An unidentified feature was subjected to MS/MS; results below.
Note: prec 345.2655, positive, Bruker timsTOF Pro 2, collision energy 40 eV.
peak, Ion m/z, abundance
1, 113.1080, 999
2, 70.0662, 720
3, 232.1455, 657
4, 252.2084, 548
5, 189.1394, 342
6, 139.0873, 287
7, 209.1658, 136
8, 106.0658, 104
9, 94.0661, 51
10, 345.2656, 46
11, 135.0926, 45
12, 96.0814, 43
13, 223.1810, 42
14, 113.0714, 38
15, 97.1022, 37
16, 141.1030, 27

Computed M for [M+H]+: 345.2655 - 1.0073 = 344.2582
Got 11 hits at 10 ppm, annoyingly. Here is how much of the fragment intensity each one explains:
C17H33FN4O2 -1.5 ppm, 52%
C20H32N4O +1.8 ppm, 80%
C17H36N4OS -8.0 ppm, 52%
Looks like C20H32N4O is the answer: fragments fit, +1.8 ppm, RDBE 7.
Consistent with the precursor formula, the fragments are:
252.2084 C14H26N3O+, loss of C6H7N
232.1455 C13H18N3O+, loss of C7H15N
189.1394 C12H17N2+, loss of C8H16N2O
113.1080 C6H13N2+, loss of C14H20N2O
70.0662 C4H8N+, loss of C16H25N3O
Which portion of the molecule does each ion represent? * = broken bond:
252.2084 *CN1CCC(NC(=O)NC2CCCCCC2)CC1
232.1455 *C(=O)NC1CCN(CCc2ccncc2)CC1
189.1394 *C1CCN(CCc2ccncc2)CC1
113.1080 *CN1CCC(N*)CC1
The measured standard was 1-cycloheptyl-3-{1-[2-(pyridin-4-yl)ethyl]piperidin-4-yl}urea (C20H32N4O), SMILES O=C(NC1CCCCCC1)NC1CCN(CCc2ccncc2)CC1.
